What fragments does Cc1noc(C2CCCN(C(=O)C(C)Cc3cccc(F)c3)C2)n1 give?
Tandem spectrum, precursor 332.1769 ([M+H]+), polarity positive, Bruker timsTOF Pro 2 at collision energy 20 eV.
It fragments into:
mz,intensity,formula
109.0453,13,C7H6F+
137.0767,33,C9H10F+
139.0872,3,
165.0718,4,C10H10FO+
168.1136,100,C8H14N3O+
332.1776,85,C18H23FN3O2+
Collision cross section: 170.7
